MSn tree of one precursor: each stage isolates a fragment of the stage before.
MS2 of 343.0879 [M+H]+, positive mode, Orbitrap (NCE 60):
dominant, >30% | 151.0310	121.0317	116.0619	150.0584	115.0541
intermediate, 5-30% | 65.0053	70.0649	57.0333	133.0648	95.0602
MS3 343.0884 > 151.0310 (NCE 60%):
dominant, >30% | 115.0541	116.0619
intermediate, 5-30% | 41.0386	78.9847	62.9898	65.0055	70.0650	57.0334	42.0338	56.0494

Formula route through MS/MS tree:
C15H20ClN2O3S+ -(C6H12N2O3S)-> C9H8Cl+
So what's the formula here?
C15H19ClN2O3S
Please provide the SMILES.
O=C(NC1CCc2c(Cl)cccc21)N1CCCS(=O)(=O)CC1
